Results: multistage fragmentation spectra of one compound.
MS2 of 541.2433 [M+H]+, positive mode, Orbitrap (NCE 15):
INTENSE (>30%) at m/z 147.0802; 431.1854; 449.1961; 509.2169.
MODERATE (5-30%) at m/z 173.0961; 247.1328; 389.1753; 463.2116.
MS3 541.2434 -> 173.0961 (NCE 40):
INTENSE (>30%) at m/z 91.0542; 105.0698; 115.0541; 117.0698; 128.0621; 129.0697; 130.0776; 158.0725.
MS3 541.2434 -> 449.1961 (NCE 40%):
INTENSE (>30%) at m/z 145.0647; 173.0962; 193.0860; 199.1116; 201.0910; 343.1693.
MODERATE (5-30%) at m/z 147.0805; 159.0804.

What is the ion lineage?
C30H37O9+ -(C18H24O8)-> C12H13O+
C30H37O9+ -(C3H8O3)-> C27H29O6+
Chemical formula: C30H36O9. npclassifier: Terpenoids > Triterpenoids > Limonoids. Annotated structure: C1(c2ccoc2)CC2OC3C(OC(C)=O)C4C(C)(C(=O)OC)C=CC(=O)C4(C)C(CC(=O)OC)C3(C)C2=C1C. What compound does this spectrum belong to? Nimbin. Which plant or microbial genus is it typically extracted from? Azadirachta.
